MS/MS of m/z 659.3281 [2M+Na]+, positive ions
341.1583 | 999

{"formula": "C16H22N4O3", "fragments": "341.1583 C16H22N4NaO3+", "instrument": "Bruker timsTOF Pro 2", "collision_energy": "60 eV", "ccs": "260.8"}
